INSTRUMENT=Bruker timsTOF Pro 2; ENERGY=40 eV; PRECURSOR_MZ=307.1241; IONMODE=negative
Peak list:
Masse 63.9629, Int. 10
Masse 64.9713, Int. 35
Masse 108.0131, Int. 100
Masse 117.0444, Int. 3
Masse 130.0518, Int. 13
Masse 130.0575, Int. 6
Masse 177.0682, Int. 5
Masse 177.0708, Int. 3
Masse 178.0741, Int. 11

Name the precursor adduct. [M-H]-. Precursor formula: C14H19N4O2S-. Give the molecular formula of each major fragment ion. 130.0518 C8H6N2-, 108.0131 C2H6NO2S-, 64.9713 HO2S-. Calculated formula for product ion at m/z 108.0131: C2H6NO2S-. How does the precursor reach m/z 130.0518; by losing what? C6H13N2O2S. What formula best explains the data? C14H20N4O2S. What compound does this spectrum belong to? N-ethyl-1-[(1H-indazol-7-yl)methyl]pyrrolidine-3-sulfonamide. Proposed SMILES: CCNS(=O)(=O)C1CCN(Cc2cccc3cn[nH]c23)C1.
